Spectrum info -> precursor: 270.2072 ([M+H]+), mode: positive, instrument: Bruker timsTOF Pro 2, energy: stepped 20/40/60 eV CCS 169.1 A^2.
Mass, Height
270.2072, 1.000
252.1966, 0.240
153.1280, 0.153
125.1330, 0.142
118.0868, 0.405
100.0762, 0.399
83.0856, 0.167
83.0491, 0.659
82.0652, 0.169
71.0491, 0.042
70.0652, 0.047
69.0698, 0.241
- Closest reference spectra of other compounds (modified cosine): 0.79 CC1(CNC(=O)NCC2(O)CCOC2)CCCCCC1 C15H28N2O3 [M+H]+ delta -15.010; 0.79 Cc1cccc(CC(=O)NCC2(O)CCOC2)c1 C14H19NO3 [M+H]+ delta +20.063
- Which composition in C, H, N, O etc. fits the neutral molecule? C15H27NO3
- State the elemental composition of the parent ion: C15H28NO3+
- Detected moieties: amide, alcohol
- Molecular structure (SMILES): CC1(C)CCCC(CC(=O)NCC2(O)CCOC2)C1
- Exam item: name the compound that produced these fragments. 2-(3,3-dimethylcyclohexyl)-N-[(3-hydroxyoxolan-3-yl)methyl]acetamide
